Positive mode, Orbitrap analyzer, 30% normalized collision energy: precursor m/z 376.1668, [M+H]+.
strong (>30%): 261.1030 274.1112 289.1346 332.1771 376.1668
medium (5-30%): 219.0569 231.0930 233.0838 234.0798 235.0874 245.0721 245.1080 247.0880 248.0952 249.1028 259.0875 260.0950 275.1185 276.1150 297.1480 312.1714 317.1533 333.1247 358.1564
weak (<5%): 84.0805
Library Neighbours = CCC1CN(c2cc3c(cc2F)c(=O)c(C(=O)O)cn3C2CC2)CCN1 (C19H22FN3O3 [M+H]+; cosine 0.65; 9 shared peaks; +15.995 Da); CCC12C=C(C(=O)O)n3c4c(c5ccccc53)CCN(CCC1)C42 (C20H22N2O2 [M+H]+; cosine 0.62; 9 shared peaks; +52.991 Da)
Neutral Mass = 375.1594
Formula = C19H22FN3O4
Neutral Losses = CO2 (carbon dioxide) to 332.1771
Class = Organoheterocyclic compounds > Quinolines and derivatives > Quinoline carboxylic acids
Groups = carboxylic acid, methoxy, secondary amine, aniline nitrogen, benzene ring, pyridine, piperazine
Smiles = COc1c(N2CCNC(C)C2)c(F)cc2c(=O)c(C(=O)O)cn(C3CC3)c12
Name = Gatifloxacin
